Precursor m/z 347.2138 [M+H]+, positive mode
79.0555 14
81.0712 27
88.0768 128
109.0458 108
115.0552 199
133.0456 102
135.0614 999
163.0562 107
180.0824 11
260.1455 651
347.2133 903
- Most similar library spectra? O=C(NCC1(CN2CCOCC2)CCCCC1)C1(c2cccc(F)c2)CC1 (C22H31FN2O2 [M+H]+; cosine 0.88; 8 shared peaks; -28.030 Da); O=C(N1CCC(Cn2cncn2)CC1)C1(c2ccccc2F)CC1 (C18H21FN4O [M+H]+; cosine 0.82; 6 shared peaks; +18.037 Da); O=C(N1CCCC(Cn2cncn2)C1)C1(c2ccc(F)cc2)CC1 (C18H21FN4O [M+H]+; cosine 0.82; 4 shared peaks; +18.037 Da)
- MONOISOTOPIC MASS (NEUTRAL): 346.2057
- MolecularFormula: C20H27FN2O2
- What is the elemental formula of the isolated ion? C20H28FN2O2+
- Fragment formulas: 260.1455 C16H19FNO+; 163.0562 C10H8FO+; 135.0614 C9H8F+; 109.0458 C7H6F+; 88.0768 C4H10NO+
- What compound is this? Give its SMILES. O=C(NCC1(N2CCOCC2)CCCC1)C1(c2ccc(F)cc2)CC1
- MS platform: Bruker timsTOF Pro 2
- Collision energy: 20/40/60 eV combined
